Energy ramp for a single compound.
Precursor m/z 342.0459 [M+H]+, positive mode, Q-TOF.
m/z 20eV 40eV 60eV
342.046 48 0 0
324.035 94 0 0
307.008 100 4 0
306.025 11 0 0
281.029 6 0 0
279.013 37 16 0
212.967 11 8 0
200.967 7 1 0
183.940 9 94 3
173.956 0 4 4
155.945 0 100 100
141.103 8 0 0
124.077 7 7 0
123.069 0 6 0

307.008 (C13H12BrN2O2+) rules the low-energy spectrum, and 155.945 (C5H3BrN+) rules the high-energy one.
fragments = 324.035 C13H15BrN3O2+, 307.008 C13H12BrN2O2+, 306.025 C13H13BrN3O+, 279.013 C12H12BrN2O+, 212.967 C7H6BrN2O+, 183.940 C6H3BrNO+, 155.945 C5H3BrN+
formula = C13H16BrN3O3
smiles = NC(=O)CC1(O)CCCN(C(=O)c2ncccc2Br)C1
